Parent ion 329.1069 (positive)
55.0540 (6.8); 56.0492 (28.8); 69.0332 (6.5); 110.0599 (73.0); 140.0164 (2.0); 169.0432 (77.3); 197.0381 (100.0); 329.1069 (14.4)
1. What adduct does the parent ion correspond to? [M+H]+
2. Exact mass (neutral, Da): 328.0994
3. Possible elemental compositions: C16H16N4O2S (+0.7 ppm), C8H17F5N4O2S (+1.2 ppm), C13H23ClFO4P (-3.1 ppm), C15H20O6S (+4.8 ppm); 33 CHNOPSFCl formulas within 5 ppm
4. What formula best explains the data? C16H16N4O2S
5. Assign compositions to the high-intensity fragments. 169.0432 C7H9N2OS+
6. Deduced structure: Cc1ccc(-c2noc(CSc3nc(=O)c(C)c(C)[nH]3)n2)cc1
7. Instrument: Orbitrap ID-X
8. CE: stepped or merged NCE 20/30/60
